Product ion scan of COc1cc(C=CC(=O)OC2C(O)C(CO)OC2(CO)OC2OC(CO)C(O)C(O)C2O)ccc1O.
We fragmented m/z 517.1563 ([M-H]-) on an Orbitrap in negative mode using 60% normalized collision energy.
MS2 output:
| m/z | rel. int. | ion |
|---|---|---|
| 59.0136 | 171 | C2H3O2- |
| 71.0137 | 117 | C3H3O2- |
| 89.0243 | 123 | C3H5O3- |
| 101.0244 | 67 | C4H5O3- |
| 132.0216 | 63 | C8H4O2- |
| 134.0373 | 91 | C8H6O2- |
| 160.0167 | 999 | C9H4O3- |
| 175.0403 | 814 | C10H7O3- |
